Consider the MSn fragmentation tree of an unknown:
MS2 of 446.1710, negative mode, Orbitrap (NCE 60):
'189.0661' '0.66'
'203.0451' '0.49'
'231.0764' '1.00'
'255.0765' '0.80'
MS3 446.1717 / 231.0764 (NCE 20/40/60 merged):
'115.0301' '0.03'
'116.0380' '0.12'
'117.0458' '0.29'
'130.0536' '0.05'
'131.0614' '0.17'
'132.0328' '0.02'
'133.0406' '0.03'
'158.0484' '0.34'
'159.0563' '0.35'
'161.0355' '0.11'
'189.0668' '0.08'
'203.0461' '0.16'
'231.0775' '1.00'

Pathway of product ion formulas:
C25H24N3O5-, minus C13H13NO2 gives C12H11N2O3-
Fragmented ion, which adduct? [M-H]-
Formula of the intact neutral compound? C25H25N3O5
Can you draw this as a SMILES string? CCOC(=O)c1ccc(N2CCN(C(=O)c3ccccc3)CC2)c(NC(=O)c2ccco2)c1
